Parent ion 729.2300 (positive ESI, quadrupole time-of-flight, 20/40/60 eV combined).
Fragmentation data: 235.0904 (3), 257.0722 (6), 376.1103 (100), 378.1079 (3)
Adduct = [2M+Na]+
Formula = C19H19N3O2S
Precursor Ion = C38H38N6NaO4S2+
Smiles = C=CCN(C(=O)COc1ccc(C#N)cc1)c1nc2c(s1)CCCC2
